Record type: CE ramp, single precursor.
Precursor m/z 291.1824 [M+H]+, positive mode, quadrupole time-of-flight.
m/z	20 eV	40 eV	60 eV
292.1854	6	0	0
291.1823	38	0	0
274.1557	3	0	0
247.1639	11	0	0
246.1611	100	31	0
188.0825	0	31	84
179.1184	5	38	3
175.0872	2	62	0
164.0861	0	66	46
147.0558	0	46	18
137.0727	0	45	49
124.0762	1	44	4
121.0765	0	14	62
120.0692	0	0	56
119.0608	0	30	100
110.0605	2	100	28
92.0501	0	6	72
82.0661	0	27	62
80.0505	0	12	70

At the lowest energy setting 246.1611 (C14H20N3O+) is the base peak; at the highest, 119.0608 (C7H7N2+) is.
FRAGMENTS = 246.1611 C14H20N3O+; 147.0558 C8H7N2O+; 137.0727 C7H9N2O+; 124.0762 C7H10NO+; 121.0765 C7H9N2+; 120.0692 C7H8N2+; 119.0608 C7H7N2+; 110.0605 C6H8NO+
FORMULA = C15H22N4O2
SMILES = CCC(NC(=O)c1cnc(C2CC2)nc1)(C(N)=O)C(C)C
